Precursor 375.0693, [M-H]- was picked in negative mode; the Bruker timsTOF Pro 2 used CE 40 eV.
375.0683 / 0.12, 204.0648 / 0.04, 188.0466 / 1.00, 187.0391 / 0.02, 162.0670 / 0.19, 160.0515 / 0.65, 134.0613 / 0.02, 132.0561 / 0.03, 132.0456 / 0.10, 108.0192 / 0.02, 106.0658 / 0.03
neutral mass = 376.0761
formula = C17H17ClN4O2S
smiles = Cc1[nH]c2ccnn2c(=O)c1CC(=O)NC1CCCc2sc(Cl)cc21
